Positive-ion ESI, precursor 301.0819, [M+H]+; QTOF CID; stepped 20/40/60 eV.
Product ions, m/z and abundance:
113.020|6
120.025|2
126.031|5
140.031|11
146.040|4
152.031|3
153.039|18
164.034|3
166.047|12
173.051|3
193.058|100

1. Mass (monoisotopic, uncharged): 300.0744
2. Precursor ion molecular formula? C13H15F2N2O2S+
3. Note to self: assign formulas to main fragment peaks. 193.058 C10H7F2N2+, 173.051 C10H6FN2+, 146.040 C9H5FN+, 113.020 C6H3F2+
4. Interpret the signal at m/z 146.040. C9H5FN+
5. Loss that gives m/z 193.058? C3H8O2S
6. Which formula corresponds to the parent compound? C13H14F2N2O2S
7. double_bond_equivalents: 7
8. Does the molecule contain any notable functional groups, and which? methoxy; benzene ring; pyrazole; aryl fluoride
9. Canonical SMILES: COCCS(=O)Cc1ccn(-c2ccc(F)cc2F)n1
